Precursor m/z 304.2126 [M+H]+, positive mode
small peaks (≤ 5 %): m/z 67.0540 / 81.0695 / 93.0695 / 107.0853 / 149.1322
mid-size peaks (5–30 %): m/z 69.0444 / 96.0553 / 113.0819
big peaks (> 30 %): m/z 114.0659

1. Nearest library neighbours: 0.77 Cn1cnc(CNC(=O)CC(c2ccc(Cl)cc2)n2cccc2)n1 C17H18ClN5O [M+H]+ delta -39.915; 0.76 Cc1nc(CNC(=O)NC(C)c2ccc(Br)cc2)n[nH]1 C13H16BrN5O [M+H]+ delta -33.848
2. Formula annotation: C16H25N5O
3. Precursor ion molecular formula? C16H26N5O+
4. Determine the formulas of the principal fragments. 149.1322 C11H17+, 113.0819 C4H9N4+, 96.0553 C4H6N3+, 69.0444 C3H5N2+
5. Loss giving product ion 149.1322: C5H9N5O
6. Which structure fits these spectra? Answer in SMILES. Cn1cnc(CNC(=O)NCC2C3CC4CC(C3)CC2C4)n1
7. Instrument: Orbitrap ID-X
8. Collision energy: NCE 60
